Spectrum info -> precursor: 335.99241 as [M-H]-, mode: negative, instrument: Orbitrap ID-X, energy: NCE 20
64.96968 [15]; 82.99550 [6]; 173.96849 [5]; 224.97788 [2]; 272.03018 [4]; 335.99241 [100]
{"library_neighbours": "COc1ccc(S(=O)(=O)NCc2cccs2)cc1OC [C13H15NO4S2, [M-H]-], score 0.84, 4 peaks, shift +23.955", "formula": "C15H12ClNO2S2", "groups": "sulfonamide; benzene ring; thiophene; aryl chloride", "smiles": "O=S(=O)(NCc1cccs1)c1ccc(Cl)c2ccccc12"}
